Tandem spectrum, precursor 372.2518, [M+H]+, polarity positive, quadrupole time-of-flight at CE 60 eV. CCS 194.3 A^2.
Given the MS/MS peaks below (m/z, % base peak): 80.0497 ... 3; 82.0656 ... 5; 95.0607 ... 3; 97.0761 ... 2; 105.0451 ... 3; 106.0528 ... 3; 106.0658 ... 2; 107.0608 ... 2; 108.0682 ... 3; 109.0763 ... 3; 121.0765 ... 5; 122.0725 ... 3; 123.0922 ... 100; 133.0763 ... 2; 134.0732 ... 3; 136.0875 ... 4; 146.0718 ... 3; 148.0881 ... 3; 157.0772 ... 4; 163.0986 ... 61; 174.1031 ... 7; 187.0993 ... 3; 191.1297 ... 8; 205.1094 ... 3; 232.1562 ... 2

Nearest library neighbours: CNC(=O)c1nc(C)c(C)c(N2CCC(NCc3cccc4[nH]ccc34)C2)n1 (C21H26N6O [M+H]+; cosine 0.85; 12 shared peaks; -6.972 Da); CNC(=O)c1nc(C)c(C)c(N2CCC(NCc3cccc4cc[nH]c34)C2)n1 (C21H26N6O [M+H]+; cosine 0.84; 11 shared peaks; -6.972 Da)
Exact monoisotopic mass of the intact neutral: 371.2434
Formulas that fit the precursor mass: C17H34N5O2P (-1.3 ppm), C13H31F2N7O3 (-3.0 ppm), C19H29N7O (+3.1 ppm), C11H33N9O3S (+4.9 ppm), C18H33N3O5 (+6.7 ppm); 25 CHNOPSFCl formulas within 10 ppm
What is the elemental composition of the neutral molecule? C19H29N7O
Write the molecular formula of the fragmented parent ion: C19H30N7O+
Formula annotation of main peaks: 191.1297 C10H15N4+, 174.1031 C10H12N3+, 163.0986 C8H11N4+, 157.0772 C10H9N2+, 136.0875 C7H10N3+, 123.0922 C7H11N2+, 121.0765 C7H9N2+, 82.0656 C5H8N+
Top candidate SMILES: CNC(=O)c1nc(C)c(C)c(N2CCC(NC(C)c3cc(C)n(C)n3)C2)n1
